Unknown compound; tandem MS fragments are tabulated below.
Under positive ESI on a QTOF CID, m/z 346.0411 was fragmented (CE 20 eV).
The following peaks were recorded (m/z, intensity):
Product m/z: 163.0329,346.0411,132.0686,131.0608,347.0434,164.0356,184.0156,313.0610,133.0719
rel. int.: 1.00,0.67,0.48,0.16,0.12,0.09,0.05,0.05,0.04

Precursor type [M+H]+; M(neutral) = 346.0411 - 1.0073 = 345.0338 Da.
Elemental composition C12H10F3N5S2 (+2.5 ppm, RDBE 9), picked from 116 formulas within 10 ppm.
Interpretation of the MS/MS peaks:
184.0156 C4H5F3N3S+, loss of C8H6N2S
163.0329 C8H7N2S+, loss of C4H4F3N3S
131.0608 C8H7N2+, loss of C4H4F3N3S2
Bond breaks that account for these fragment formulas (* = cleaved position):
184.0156 *c1nnc(NCC(F)(F)F)s1
163.0329 *SCc1cccc2nccn12
131.0608 *Cc1cccc2nccn12
Final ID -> FC(F)(F)CNc1nnc(SCc2cccc3nccn23)s1 | C12H10F3N5S2
